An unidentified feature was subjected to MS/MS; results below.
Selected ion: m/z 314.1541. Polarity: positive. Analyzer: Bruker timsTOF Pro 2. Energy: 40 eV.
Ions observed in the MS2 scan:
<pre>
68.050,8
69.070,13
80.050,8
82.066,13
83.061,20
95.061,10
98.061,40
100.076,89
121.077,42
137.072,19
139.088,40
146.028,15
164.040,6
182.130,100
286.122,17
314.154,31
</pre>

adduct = [M+H]+
formula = C14H23N3O3S
groups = sulfonamide, morpholine, pyrazole
smiles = Cc1cnn(CC2CN(S(=O)(=O)CC3CCC3)CCO2)c1
name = 4-cyclobutylmethanesulfonyl-2-[(4-methyl-1H-pyrazol-1-yl)methyl]morpholine
